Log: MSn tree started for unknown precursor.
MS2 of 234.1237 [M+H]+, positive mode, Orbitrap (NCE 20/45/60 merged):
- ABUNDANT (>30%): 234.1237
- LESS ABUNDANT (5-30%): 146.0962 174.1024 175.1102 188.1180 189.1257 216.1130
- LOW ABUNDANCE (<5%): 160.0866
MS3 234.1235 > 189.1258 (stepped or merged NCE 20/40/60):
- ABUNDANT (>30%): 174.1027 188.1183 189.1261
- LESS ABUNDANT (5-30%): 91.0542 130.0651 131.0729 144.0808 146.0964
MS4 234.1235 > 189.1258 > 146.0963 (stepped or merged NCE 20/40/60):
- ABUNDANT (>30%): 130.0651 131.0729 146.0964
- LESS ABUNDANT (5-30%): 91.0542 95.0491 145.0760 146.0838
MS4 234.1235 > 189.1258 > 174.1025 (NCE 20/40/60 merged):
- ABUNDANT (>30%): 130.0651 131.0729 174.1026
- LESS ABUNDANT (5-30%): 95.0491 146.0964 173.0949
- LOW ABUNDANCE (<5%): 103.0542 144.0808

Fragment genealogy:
C12H16N3O2+ -(CHO2)-> C11H15N3+ -(CH3N2)-> C10H12N+
C12H16N3O2+ -(CHO2)-> C11H15N3+ -(CH3)-> C10H12N3+
- Which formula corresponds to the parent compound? C12H15N3O2
- SMILES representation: Cc1nc2c(c(C)nn2C)c(C)c1CC(=O)O
